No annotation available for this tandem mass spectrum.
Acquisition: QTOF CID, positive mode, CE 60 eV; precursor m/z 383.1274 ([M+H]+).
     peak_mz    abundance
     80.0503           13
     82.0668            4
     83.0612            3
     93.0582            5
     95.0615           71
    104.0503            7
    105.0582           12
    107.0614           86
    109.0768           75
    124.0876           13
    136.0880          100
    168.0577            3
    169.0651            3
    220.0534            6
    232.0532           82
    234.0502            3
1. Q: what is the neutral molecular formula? C20H19ClN4O2
2. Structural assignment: c1cc(Oc2ccccc2Cl)ccc1NC(=O)CN1CCc2[nH]ncc2C1
